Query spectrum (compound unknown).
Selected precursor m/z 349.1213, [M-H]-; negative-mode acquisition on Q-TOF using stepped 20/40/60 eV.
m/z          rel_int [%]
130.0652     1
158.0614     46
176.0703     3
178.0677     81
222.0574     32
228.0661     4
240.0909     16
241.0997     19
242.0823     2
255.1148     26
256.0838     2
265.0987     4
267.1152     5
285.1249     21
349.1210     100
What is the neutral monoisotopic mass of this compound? 350.1278
Composition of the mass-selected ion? C17H18FN2O5-
Determine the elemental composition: C17H19FN2O5
Give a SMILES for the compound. O=C(O)CC1CN(C(=O)c2cc(N3CCCC3=O)ccc2F)CCO1
